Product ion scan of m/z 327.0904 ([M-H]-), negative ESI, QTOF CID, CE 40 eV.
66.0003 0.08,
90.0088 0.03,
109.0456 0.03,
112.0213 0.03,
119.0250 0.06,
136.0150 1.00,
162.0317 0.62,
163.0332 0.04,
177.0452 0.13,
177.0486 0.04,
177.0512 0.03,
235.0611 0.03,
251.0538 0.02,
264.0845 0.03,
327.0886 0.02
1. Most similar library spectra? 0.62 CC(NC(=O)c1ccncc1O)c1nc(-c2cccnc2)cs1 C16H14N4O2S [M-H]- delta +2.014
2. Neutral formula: C16H13FN4O3
3. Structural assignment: [nH]1c(=O)c(C#N)cn(C2CN(C(=O)c3cccc(C)c3F)C2)c1=O
4. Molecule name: 1-[1-(2-fluoro-3-methylbenzoyl)azetidin-3-yl]-2,4-dioxo-1,2,3,4-tetrahydropyrimidine-5-carbonitrile
